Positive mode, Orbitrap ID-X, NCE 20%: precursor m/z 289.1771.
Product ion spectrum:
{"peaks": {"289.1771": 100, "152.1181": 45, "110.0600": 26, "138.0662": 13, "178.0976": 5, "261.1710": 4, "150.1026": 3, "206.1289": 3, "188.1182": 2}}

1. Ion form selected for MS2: [M+H]+
2. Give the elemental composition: C14H20N6O
3. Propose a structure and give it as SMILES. C1(c2ncc[nH]2)CCCN(C(=O)Cc2cn(CC)nn2)C1
